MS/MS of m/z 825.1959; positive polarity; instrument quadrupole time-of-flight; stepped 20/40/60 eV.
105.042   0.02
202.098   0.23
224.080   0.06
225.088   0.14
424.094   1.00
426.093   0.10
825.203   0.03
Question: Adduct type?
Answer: [2M+Na]+
Question: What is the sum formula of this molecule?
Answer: C19H19N3O5S
Question: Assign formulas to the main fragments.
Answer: 424.094 C19H19N3NaO5S+, 224.080 C11H11N3NaO+
Question: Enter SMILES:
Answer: COC(=O)c1cccc(S(=O)(=O)Nc2c(C)n(C)n(-c3ccccc3)c2=O)c1
